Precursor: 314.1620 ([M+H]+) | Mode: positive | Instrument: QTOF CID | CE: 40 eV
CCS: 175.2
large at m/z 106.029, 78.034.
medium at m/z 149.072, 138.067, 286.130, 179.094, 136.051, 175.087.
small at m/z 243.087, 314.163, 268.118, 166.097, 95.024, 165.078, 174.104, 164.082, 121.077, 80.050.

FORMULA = C16H19N5O2
NAME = 4-ethoxy-2-[4-(pyridine-4-carbonyl)piperazin-1-yl]pyrimidine
SMILES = CCOc1ccnc(N2CCN(C(=O)c3ccncc3)CC2)n1
